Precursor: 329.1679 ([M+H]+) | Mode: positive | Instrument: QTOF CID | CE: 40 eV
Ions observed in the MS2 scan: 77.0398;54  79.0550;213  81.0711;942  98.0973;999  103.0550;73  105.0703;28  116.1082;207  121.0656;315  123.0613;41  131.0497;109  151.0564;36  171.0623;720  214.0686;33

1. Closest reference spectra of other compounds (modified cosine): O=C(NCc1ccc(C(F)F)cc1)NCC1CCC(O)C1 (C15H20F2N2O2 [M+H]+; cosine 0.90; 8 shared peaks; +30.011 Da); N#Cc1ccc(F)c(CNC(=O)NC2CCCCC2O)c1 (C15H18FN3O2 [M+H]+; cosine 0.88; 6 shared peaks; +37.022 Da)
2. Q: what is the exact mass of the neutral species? 328.1598
3. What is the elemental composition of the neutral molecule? C16H22F2N2O3
4. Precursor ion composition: C16H23F2N2O3+
5. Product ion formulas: 214.0686 C10H10F2NO2+, 171.0623 C9H9F2O+, 131.0497 C9H7O+, 116.1082 C6H14NO+, 98.0973 C6H12N+, 81.0711 C6H9+
6. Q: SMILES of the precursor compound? O=C(NCCc1ccc(OC(F)F)cc1)NCC1CCCC1O
